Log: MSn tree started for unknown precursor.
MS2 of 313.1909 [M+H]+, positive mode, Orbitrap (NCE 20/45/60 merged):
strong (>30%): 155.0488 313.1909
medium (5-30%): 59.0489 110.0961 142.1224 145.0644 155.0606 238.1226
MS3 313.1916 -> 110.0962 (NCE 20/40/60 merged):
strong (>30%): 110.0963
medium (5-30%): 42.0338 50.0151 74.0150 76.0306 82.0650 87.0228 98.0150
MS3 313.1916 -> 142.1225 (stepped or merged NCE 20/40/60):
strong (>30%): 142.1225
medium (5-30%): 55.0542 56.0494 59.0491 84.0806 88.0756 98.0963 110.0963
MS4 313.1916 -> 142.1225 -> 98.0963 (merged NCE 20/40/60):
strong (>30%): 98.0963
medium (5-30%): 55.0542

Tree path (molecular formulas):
C19H25N2O2+ -(C12H13NO2)-> C7H12N+
C19H25N2O2+ -(C11H9NO)-> C8H16NO+ -(C2H4O)-> C6H12N+
{"formula": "C19H24N2O2", "smiles": "COCCN1CCC(NC(=O)c2ccc3ccccc3c2)CC1"}
